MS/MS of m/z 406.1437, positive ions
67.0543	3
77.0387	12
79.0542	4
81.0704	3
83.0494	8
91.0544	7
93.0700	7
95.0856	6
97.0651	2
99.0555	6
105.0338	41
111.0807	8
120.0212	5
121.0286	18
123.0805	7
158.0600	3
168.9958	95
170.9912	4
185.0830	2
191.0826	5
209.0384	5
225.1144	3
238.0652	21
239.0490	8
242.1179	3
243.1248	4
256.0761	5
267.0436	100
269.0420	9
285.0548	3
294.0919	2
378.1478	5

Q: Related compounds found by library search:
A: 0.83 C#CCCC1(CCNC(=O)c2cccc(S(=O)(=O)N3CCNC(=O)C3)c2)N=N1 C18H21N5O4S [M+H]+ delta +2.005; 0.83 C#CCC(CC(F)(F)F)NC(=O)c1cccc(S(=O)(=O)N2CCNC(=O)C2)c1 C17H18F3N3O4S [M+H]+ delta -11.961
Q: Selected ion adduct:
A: [M+H]+
Q: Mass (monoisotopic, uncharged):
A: 405.1358
Q: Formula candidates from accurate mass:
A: C18H29FNO2PS2 (+0.7 ppm), C13H22F3N3O8 (+1.3 ppm), C19H23N3O5S (+1.4 ppm), C11H28ClN7O3S2 (-4.8 ppm), C22H19N3O5 (+9.8 ppm); 142 CHNOPSFCl formulas within 10 ppm
Q: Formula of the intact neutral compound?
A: C19H23N3O5S
Q: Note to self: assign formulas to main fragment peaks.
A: 267.0436 C11H11N2O4S+; 168.9958 C7H5O3S+; 121.0286 C7H5O2+; 111.0807 C7H11O+; 105.0338 C7H5O+; 93.0700 C7H9+; 83.0494 C5H7O+; 77.0387 C6H5+
Q: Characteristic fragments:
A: 105.0338 = benzoyl; 77.0387 = phenyl
Q: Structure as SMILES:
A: C#CC(NC(=O)c1cccc(S(=O)(=O)N2CCNC(=O)C2)c1)C1CCOCC1
Q: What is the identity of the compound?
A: N-[1-(oxan-4-yl)prop-2-yn-1-yl]-3-[(3-oxopiperazin-1-yl)sulfonyl]benzamide
Q: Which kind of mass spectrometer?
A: Bruker timsTOF Pro 2
Q: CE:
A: 40 eV
Q: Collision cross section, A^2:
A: 193.2
